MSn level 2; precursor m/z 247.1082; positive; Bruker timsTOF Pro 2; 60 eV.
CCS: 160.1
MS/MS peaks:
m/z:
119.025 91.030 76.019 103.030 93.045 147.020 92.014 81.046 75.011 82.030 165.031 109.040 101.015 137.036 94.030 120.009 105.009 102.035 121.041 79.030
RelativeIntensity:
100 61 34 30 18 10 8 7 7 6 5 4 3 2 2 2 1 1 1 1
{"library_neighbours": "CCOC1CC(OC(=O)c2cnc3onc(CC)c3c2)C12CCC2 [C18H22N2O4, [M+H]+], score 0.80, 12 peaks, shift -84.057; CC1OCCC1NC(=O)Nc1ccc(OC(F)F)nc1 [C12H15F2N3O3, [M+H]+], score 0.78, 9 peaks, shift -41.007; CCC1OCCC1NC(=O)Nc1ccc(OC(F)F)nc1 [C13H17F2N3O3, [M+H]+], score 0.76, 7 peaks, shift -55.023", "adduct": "[M+H]+", "candidate_formulas": "C13H14N2O3 (+2.0 ppm), C8H14F4N2O2 (+7.2 ppm), C11H11FN6 (-8.1 ppm); 16 CHNOPSFCl formulas within 10 ppm", "formula": "C13H14N2O3", "precursor_ion": "C13H15N2O3+", "fragments": "147.020 C7H3N2O2+, 119.025 C6H3N2O+, 103.030 C6H3N2+, 93.045 C5H5N2+, 91.030 C5H3N2+", "groups": "ester, pyridine", "smiles": "C=CC(C)OC(=O)c1cnc2onc(CC)c2c1"}
